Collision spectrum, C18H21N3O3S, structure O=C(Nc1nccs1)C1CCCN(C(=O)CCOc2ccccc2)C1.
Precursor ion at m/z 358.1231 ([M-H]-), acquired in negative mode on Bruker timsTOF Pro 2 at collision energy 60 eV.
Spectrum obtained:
| m/z | rel. int. | ion |
|---|---|---|
| 93.035 | 100 | C6H5O- |
| 96.046 | 8 | C5H6NO- |
| 97.995 | 6 | C3H2N2S- |
| 99.002 | 7 | C3H3N2S- |
| 150.067 | 6 |  |
| 152.081 | 17 |  |
| 206.094 | 36 |  |
Collision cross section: 184.9
